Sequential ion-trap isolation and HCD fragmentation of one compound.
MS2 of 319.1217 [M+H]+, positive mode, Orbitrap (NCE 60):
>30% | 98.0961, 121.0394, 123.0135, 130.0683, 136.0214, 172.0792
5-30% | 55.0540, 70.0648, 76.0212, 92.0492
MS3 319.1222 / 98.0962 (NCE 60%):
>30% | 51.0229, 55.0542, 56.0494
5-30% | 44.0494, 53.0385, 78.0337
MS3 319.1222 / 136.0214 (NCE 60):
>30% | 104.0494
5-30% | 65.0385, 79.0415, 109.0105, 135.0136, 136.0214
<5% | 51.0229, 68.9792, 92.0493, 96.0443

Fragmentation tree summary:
C15H19N4O2S+, minus C9H7N3O2S gives C6H12N+
- State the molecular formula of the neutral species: C15H18N4O2S
- Give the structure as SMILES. O=C(CSc1nnc(-c2ccncc2)o1)N1CCCCCC1
